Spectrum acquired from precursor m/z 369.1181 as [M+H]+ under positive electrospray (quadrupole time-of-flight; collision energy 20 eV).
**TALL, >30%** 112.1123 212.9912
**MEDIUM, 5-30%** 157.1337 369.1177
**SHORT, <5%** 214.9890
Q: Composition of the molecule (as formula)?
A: C17H25BrN2O2
Q: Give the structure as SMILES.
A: COc1ccc(C(C)NC(=O)C2NCCCC2(C)C)cc1Br
Q: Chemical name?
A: N-[1-(3-bromo-4-methoxyphenyl)ethyl]-3,3-dimethylpiperidine-2-carboxamide
